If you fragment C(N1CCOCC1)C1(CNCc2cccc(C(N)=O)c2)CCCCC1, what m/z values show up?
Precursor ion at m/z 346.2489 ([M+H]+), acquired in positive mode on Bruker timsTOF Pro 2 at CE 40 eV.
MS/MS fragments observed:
196.170:100[C12H22NO+] 134.060:76[C8H8NO+] 100.076:56[C5H10NO+] 259.181:30[C16H23N2O+] 163.087:13[C9H11N2O+] 109.101:4[C8H13+] 88.076:2[C4H10NO+] 106.065:2[C7H8N+] 124.113:2[C8H14N+]
Collision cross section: 182.2
